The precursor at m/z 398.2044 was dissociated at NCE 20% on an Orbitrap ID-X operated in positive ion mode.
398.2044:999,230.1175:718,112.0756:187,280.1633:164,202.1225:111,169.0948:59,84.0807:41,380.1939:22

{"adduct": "[M+H]+", "formula": "C20H26F3N3O2", "diagnostic_ions": "84.0807 = tetrahydropyridinium (piperidine type)", "groups": "amide, tertiary amine, benzene ring, piperidine, piperazine, trifluoromethyl", "smiles": "O=C(Cc1ccccc1)N1CCCC(C(=O)N2CCN(CC(F)(F)F)CC2)C1", "name": "2-phenyl-1-{3-[4-(2,2,2-trifluoroethyl)piperazine-1-carbonyl]piperidin-1-yl}ethan-1-one"}
